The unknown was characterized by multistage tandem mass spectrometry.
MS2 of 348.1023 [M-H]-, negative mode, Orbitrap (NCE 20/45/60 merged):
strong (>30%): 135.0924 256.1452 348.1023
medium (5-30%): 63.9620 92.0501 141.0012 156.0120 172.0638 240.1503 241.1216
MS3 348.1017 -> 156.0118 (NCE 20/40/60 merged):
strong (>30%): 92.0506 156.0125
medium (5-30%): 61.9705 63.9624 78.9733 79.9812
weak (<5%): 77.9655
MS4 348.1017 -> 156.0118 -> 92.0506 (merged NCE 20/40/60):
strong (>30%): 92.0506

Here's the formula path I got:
C16H18N3O4S- -(C10H12N2O2)-> C6H6NO2S- -(O2S)-> C6H6N-
- Give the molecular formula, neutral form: C16H19N3O4S
- Assigned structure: Cc1[nH]c(C2CCN(S(=O)(=O)c3ccccc3)CC2)nc1C(=O)O
